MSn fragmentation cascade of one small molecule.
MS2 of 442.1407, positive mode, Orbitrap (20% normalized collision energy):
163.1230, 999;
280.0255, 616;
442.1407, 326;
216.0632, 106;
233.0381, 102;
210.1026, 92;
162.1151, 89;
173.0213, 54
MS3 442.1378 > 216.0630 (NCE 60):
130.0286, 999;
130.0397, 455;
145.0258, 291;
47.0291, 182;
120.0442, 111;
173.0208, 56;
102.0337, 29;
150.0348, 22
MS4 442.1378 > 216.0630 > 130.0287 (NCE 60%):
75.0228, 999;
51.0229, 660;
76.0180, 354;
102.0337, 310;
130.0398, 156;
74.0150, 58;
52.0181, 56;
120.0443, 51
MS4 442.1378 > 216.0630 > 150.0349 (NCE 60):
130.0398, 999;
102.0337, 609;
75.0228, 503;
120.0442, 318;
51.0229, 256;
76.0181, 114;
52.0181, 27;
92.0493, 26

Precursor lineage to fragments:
C20H23F3N3O3S+ -(C10H14N2O2S)-> C10H9F3NO+ -(C2H5F3)-> C8H4NO+
C20H23F3N3O3S+ -(C10H14N2O2S)-> C10H9F3NO+ -(C2H4F2)-> C8H5FNO+
Question: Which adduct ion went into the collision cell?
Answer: [M+H]+
Question: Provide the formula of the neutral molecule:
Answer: C20H22F3N3O3S
Question: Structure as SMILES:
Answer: O=C(NCCS(=O)(=O)N1CCN(c2ccccc2)CC1)c1ccccc1C(F)(F)F
